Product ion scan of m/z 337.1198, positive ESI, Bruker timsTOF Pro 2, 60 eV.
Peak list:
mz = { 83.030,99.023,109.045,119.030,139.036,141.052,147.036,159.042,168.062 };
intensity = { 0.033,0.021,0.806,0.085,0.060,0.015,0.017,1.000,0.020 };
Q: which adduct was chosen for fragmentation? [M+H]+
exact_mass_neutral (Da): 336.1119
MolecularFormula: C14H19F3N2O2S
Give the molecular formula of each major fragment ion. 159.042 C8H6F3+, 119.030 C8H4F+, 109.045 C7H6F+
Which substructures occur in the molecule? tertiary amine, sulfonamide, benzene ring, pyrrolidine, trifluoromethyl
SMILES: C(c1ccccc1C(F)(F)F)N1CCC(S(=O)(=O)NCC)C1
